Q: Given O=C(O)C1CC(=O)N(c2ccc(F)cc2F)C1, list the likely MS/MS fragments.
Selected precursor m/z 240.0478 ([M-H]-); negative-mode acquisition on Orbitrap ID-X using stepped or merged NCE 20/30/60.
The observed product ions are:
55.019, 34 C3H3O-; 89.003, 21; 99.008, 711 C4H3O3-; 120.025, 40 C7H3FN-; 128.031, 73 C6H4F2N-; 128.050, 47; 136.020, 112 C7H3FNO-; 156.045, 139 C10H6NO-; 176.051, 999 C10H7FNO-; 196.057, 155 C10H8F2NO-; 210.037, 52 C10H6F2NO2-; 240.047, 270 C11H8F2NO3-
